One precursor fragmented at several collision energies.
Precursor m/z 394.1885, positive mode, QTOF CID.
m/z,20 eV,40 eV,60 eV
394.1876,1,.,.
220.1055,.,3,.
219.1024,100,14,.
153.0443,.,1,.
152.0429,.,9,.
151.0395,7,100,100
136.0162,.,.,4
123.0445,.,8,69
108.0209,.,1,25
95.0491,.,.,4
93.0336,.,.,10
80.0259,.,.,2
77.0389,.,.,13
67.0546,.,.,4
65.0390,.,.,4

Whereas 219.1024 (C13H15O3+) is the most intense fragment under gentle conditions, 151.0395 (C8H7O3+) prevails under harsh ones.
Adduct: [M+H]+
Fragments: 219.1024 C13H15O3+; 151.0395 C8H7O3+; 123.0445 C7H7O2+; 108.0209 C4H2N3O+; 77.0389 C6H5+
Formula: C21H23N5O3
Smiles: COc1ccc(C(=O)Nc2ccnn2-c2ccc(C)nn2)cc1OC1CCCC1
Name: 3-(cyclopentyloxy)-4-methoxy-N-[1-(6-methylpyridazin-3-yl)-1H-pyrazol-5-yl]benzamide
